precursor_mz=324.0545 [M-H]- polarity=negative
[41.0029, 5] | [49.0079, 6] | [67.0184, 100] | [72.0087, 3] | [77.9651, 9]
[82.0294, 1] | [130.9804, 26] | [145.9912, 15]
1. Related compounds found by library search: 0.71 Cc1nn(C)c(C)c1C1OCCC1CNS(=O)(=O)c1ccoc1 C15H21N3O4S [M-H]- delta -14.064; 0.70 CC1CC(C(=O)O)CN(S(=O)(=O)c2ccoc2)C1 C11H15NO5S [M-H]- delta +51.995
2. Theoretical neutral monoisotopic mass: 325.0620
3. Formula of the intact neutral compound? C14H15NO6S
4. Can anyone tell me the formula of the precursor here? C14H14NO6S-
5. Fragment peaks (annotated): 145.9912 C4H4NO3S-; 130.9804 C4H3O3S-; 67.0184 C4H3O-
6. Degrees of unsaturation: 8
7. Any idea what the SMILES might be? COc1cccc(CC(NS(=O)(=O)c2ccoc2)C(=O)O)c1
8. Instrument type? Orbitrap ID-X
9. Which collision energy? NCE 60
